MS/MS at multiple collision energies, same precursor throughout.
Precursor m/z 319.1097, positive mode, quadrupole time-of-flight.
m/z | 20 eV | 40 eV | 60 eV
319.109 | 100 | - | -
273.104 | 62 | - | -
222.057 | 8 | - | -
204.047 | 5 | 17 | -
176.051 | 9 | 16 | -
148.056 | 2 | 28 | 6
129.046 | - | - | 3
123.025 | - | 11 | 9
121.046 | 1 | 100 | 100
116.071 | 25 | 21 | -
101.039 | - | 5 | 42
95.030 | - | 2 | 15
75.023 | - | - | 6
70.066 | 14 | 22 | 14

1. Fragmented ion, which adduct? [M+H]+
2. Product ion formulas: 273.104 C15H14FN2O2+, 204.047 C11H7FNO2+, 176.051 C10H7FNO+, 148.056 C9H7FN+, 116.071 C5H10NO2+, 95.030 C6H4F+, 70.066 C4H8N+
3. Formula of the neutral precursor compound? C16H15FN2O4
4. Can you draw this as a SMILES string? O=C(O)C1CCCN1C(=O)Cc1coc(-c2ccc(F)cc2)n1
